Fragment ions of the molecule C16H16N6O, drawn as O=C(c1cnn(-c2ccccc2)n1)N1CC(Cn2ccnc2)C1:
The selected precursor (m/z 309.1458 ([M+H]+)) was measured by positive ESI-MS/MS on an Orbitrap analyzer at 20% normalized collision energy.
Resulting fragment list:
strong (>30%): 309.1454 [C16H17N6O+]
medium (5-30%): 172.0504 [C9H6N3O+]
weak (<5%): 109.0758 [C6H9N2+] 121.0757 [C7H9N2+] 190.0607 291.1353 [C16H15N6+]
